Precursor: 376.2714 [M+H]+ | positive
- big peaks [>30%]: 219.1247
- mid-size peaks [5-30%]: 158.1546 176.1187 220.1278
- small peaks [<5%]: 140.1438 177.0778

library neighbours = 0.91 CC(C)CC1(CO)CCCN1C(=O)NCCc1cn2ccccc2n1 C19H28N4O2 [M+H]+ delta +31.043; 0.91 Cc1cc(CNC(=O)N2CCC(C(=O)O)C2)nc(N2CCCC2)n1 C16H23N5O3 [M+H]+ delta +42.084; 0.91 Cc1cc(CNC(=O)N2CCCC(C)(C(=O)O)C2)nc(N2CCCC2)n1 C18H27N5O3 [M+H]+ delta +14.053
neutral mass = 375.2634
candidate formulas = C17H34FN5O3 (-1.2 ppm), C20H33N5O2 (+1.9 ppm), C19H37NO6 (+5.4 ppm), C20H38FNO2S (+9.0 ppm); 14 CHNOPSFCl formulas within 10 ppm
formula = C20H33N5O2
smiles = Cc1cc(CNC(=O)N2CCCC(CO)(C(C)C)C2)nc(N2CCCC2)n1
instrument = Bruker timsTOF Pro 2
collision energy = 40 eV
ccs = 194.7
